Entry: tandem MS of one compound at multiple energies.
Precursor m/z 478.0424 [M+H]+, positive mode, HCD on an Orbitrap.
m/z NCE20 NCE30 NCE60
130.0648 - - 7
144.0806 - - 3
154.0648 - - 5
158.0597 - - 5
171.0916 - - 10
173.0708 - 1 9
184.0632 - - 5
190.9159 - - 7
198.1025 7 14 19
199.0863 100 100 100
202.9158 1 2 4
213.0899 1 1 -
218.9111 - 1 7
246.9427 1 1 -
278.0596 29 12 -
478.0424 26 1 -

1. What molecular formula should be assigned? C20H20BrN3O4S
2. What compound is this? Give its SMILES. CCOc1ccc(Br)cc1S(=O)(=O)NCCn1nc(-c2ccccc2)ccc1=O
